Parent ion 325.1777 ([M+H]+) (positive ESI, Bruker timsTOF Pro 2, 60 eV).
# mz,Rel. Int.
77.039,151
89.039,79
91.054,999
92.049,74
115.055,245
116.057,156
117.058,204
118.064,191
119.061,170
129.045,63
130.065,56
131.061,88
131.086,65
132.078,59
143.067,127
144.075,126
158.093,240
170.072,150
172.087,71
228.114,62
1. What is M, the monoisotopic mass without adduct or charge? 324.1699
2. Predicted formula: C17H20N6O
3. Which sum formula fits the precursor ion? C17H21N6O+
4. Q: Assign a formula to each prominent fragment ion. 228.114 C13H14N3O+, 170.072 C10H8N3+, 91.054 C7H7+, 77.039 C6H5+
5. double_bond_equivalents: 11
6. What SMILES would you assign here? Cc1nc(C(=O)Nc2ccn(C)n2)nn1-c1ccccc1C(C)C
